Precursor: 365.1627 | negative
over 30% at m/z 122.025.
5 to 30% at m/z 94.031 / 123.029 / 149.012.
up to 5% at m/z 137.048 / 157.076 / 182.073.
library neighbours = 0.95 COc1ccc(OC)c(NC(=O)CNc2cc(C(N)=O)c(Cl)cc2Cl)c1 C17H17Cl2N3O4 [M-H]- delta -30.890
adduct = [M-H]-
candidate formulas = C13H27F4N2O3P (+1.2 ppm), C20H22N4O3 (+2.1 ppm), C18H21F3N4O (+8.8 ppm); 64 CHNOPSFCl formulas within 10 ppm
formula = C20H22N4O3
groups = amide; methoxy; aniline nitrogen; benzene ring; pyrazole
smiles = COc1ccc(OC)c(NC(=O)CNc2cc(-n3cccn3)ccc2C)c1
instrument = Bruker timsTOF Pro 2
collision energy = 60 eV
ccs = 196.9
